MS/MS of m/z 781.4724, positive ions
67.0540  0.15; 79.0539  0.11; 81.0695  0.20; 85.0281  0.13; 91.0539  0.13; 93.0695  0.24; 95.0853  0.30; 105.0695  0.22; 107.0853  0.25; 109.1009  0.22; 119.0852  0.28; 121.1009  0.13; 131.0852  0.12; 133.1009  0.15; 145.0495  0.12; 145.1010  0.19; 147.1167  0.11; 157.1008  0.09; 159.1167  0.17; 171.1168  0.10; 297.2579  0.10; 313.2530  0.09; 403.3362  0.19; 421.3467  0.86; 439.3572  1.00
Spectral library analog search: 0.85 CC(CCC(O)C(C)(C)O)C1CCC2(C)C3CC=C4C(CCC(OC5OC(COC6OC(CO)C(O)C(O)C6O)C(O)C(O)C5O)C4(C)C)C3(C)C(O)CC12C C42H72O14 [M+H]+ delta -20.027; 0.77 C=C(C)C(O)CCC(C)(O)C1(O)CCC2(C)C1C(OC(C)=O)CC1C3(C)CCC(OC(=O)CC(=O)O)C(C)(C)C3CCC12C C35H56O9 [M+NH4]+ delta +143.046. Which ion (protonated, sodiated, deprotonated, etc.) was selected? [M+H-H2O]+. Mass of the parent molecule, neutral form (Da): 798.4766. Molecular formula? C42H70O14. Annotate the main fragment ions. 439.3572 C30H47O2+, 421.3467 C30H45O+, 119.0852 C9H11+, 107.0853 C8H11+, 95.0853 C7H11+. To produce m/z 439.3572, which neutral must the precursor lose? C12H22O11. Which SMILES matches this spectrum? CC(=CCCC(CO)C1CCC2(C)C3CCC4C(C)(C)C(OC5OC(CO)C(O)C(O)C5O)CC(O)C45CC35CCC12C)COC1OC(CO)C(O)C(O)C1O. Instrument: Orbitrap ID-X. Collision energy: stepped or merged NCE 15/20/60.
